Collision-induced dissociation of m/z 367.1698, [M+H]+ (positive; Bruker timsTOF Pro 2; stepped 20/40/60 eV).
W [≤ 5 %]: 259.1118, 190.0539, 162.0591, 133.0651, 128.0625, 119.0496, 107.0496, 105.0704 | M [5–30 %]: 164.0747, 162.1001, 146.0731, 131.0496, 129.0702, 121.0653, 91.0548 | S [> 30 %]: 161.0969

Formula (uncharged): C18H26N2O4S
Structure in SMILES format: COc1ccc(C(NC(=O)N(CCS(C)(=O)=O)C2CC2)C2CC2)cc1
